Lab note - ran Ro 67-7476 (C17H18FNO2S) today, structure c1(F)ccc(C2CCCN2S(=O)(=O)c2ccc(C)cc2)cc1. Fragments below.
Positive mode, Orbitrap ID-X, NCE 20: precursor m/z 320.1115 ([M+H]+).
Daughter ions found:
big peaks [>30%]	149.0760
mid-size peaks [5-30%]	155.0161
small peaks [<5%]	172.0427	184.0427	224.0740	320.1116
